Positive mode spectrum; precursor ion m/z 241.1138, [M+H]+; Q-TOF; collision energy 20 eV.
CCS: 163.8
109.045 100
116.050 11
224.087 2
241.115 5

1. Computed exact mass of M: 240.1063
2. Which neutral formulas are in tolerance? C15H13FN2 (+1.0 ppm), C8H21N2O2PS (+1.6 ppm), C5H11F3N8 (+2.7 ppm), C10H22ClO2P (+8.0 ppm); 13 CHNOPSFCl formulas within 10 ppm
3. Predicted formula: C15H13FN2
4. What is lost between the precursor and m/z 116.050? C7H8FN
5. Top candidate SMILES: N#Cc1ccc(CNCc2cccc(F)c2)cc1
